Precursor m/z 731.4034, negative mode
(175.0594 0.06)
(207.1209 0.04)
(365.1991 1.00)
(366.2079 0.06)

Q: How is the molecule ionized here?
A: [2M-H]-
Q: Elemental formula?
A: C21H26N4O2
Q: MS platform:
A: Bruker timsTOF Pro 2
Q: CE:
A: stepped 20/40/60 eV
Q: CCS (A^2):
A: 270.8
